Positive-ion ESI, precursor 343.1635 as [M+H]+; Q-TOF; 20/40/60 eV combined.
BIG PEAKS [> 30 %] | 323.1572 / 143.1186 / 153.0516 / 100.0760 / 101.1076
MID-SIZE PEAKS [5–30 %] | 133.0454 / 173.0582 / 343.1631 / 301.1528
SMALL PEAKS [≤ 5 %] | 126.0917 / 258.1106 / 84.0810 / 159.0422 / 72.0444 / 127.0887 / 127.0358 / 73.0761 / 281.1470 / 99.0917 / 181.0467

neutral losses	FH (hydrogen fluoride) to 323.1572
formula	C17H21F3N2O2
smiles	CC(=O)N1CCCN(C(=O)CCc2ccc(C(F)(F)F)cc2)CC1
